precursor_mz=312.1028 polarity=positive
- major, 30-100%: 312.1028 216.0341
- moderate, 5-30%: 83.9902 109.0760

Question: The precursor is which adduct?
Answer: [M+H]+
Question: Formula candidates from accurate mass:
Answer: C8H12F3N7O3 (+0.5 ppm), C14H13N7S (+0.7 ppm), C10H18FN3O5S (+1.3 ppm), C11H14FN7OS (-3.0 ppm); 25 CHNOPSFCl formulas within 5 ppm
Question: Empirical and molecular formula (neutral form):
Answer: C14H13N7S
Question: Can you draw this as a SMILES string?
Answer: Cc1cc(C)n(Cc2nnc3sc(-c4ccncc4)nn23)n1
Question: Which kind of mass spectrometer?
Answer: Orbitrap ID-X
Question: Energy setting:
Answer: NCE 20
